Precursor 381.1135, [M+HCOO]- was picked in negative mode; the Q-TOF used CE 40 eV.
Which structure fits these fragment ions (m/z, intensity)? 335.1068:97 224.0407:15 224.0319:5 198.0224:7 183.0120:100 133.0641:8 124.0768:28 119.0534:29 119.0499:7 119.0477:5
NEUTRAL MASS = 336.1144
CANDIDATE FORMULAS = C16H20N2O4S (+2.7 ppm), C10H21N6O3PS (+5.8 ppm), C16H21ClN4S (-6.7 ppm), C13H24N2O4S2 (-7.3 ppm), C7H19F3N8S2 (+8.0 ppm); 79 CHNOPSFCl formulas within 10 ppm
FORMULA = C16H20N2O4S
FRAGMENTS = 335.1068 C16H19N2O4S-, 183.0120 C8H7O3S-, 124.0768 C7H10NO-
GROUPS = amide, sulfonamide, benzene ring
SMILES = O=C(NC1CN(S(=O)(=O)c2cccc3c2OCC3)C1)C1CCC1
